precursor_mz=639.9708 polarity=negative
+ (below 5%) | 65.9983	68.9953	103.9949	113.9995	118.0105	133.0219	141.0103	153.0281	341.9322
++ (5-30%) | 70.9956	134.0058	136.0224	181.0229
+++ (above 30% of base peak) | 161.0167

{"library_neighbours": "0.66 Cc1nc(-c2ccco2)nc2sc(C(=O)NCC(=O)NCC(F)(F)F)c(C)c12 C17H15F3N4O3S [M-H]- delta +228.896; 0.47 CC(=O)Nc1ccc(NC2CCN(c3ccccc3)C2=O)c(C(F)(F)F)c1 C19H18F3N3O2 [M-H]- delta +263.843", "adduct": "[M+HCOO]-", "neutral_mass": "594.9726", "formula": "C20H14Cl3F6N3O3S", "precursor_ion": "C21H15Cl3F6N3O5S-", "fragments": "181.0229 C5H4F3N2O2-; 161.0167 C5H3F2N2O2-; 141.0103 C5H2FN2O2-; 136.0224 C7H6NS-; 68.9953 CF3-", "smiles": "Clc1cc(C2(C(F)(F)F)CC(c3cc(C)c(C(=O)NCC(=O)NCC(F)(F)F)s3)=NO2)cc(Cl)c1Cl", "name": "Lotilaner", "instrument": "Orbitrap ID-X", "collision_energy": "NCE 60%"}
